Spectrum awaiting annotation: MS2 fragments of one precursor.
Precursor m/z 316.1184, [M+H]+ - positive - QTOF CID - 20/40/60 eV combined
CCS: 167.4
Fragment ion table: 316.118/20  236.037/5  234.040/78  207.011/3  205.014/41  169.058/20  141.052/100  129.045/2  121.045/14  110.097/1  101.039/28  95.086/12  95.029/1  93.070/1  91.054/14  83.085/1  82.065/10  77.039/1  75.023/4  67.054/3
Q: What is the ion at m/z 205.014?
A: C8H7F2O2S+
Q: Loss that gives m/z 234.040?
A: C6H10
Q: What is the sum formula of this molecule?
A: C15H19F2NO2S
Q: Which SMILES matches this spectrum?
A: CC(F)(F)c1ccc(S(=O)(=O)N2CCC3CCCC32)cc1
Q: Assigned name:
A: 1-[4-(1,1-difluoroethyl)benzenesulfonyl]-octahydrocyclopenta[b]pyrrole
